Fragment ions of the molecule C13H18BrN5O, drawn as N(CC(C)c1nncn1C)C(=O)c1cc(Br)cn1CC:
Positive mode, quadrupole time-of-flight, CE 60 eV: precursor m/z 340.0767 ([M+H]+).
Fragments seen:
Mass:
67.0429,92.0499,92.9342,93.0580,110.0717,111.0793,116.9335,124.0877,143.9449,144.9655,167.0937,171.9396,171.9766,181.9605,199.9721
abundance:
5,26,20,54,71,51,21,35,100,11,20,73,10,9,80
assignment:
C4H5N+,C6H6N+,-,C6H7N+,C5H8N3+,-,-,C6H10N3+,C4H3BrN+,-,C7H11N4O+,C5H3BrNO+,C6H7BrN+,C7H5BrN+,C7H7BrNO+
Collision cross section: 174.8
